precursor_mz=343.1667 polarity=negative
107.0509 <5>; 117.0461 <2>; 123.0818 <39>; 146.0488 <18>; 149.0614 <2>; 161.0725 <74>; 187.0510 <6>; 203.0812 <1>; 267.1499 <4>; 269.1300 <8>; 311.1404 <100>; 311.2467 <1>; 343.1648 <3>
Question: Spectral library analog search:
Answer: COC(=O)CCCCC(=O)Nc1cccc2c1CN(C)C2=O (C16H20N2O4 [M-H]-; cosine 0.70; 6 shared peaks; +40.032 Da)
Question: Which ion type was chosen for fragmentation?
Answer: [M-H]-
Question: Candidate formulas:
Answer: C19H24N2O4 (+1.1 ppm), C12H30ClN4O3P (-1.2 ppm), C11H28N4O6S (+3.0 ppm), C16H31ClF2OS (-3.6 ppm), C10H23F3N8S (+6.2 ppm); 51 CHNOPSFCl formulas within 10 ppm
Question: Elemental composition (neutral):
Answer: C19H24N2O4
Question: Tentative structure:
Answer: COC(=O)CC1(CC(=O)Nc2cccc3c2CN(C)C3=O)CCCC1
Question: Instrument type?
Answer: Bruker timsTOF Pro 2
Question: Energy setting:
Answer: stepped 20/40/60 eV
Question: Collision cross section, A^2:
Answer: 187.7
